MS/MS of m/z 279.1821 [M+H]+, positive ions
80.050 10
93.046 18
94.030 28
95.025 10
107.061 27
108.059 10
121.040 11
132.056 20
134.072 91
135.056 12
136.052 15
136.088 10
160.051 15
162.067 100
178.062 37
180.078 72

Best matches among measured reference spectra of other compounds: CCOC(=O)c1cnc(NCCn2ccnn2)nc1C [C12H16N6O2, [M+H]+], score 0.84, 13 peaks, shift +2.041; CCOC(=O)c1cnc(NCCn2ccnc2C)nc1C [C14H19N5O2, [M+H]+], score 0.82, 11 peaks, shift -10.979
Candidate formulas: C14H22N4O2 (+2.0 ppm), C12H27N2O3P (-4.0 ppm), C13H26O6 (+6.8 ppm); 7 CHNOPSFCl formulas within 10 ppm
Formula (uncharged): C14H22N4O2
Annotate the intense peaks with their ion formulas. 180.078 C8H10N3O2+, 178.062 C8H8N3O2+, 162.067 C8H8N3O+, 134.072 C7H8N3+, 107.061 C6H7N2+
Propose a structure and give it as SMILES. N1CCN(c2ncc(C(=O)OCC)c(C)n2)CC1(C)C
Name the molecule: ethyl 2-(3,3-dimethylpiperazin-1-yl)-4-methylpyrimidine-5-carboxylate
MS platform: Bruker timsTOF Pro 2
Which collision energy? 60 eV
Collision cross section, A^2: 172.5
